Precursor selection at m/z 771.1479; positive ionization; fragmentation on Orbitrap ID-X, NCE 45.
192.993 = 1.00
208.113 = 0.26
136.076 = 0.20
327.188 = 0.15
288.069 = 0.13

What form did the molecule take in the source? [M+Na]+
Molecular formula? C37H36N2O9S3
Which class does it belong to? Benzenoids > Benzene and substituted derivatives > Phenylmethylamines
Chemical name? Brillant blue
Top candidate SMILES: OS(=O)(=O)c1ccccc1C(=C1C=CC(=[N+](CC)Cc2cccc(S(=O)(=O)O)c2)C=C1)c1ccc(N(CC)Cc2cccc(S(=O)(=O)[O-])c2)cc1
